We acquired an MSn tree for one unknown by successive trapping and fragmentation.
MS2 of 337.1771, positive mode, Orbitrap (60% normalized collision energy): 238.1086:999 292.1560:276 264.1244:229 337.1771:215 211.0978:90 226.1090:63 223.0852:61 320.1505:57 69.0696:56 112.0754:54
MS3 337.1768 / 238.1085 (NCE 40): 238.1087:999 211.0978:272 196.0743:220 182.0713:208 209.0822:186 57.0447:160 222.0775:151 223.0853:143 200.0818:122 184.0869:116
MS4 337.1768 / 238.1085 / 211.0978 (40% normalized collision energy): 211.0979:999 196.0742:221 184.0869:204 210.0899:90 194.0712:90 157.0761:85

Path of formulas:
C18H21N6O+, minus C5H9NO gives C13H12N5+, minus CHN gives C12H11N4+
What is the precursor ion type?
[M+H]+
Give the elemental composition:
C18H20N6O
Canonical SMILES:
Cc1ccccc1-n1ncc2c(N3CCC(C(N)=O)CC3)ncnc21
Which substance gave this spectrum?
1-[1-(2-methylphenyl)-1H-pyrazolo[3,4-d]pyrimidin-4-yl]piperidine-4-carboxamide
